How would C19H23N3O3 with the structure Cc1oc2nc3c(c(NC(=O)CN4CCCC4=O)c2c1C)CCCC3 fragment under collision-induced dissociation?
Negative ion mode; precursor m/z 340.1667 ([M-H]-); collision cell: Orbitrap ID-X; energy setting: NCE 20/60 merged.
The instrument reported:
> 30 %:
340.1650
5–30 %:
215.1185
≤ 5 %:
241.0978
